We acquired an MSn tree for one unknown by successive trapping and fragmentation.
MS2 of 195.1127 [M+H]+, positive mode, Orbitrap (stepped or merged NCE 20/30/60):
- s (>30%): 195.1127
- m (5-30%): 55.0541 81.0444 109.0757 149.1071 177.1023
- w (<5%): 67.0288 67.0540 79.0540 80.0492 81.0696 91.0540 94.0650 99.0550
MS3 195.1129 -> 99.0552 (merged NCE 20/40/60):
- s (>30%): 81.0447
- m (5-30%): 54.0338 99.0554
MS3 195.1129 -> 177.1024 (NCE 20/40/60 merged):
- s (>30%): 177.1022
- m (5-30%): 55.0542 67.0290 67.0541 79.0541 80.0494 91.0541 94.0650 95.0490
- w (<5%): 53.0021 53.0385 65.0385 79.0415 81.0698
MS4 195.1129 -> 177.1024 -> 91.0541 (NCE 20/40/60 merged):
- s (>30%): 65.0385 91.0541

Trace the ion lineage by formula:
C10H15N2O2+ -(C6H8O)-> C4H7N2O+
C10H15N2O2+ -(H2O)-> C10H13N2O+
Question: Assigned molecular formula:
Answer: C10H14N2O2
Question: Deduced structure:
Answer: O=C(O)c1cc(C2CCCCC2)[nH]n1
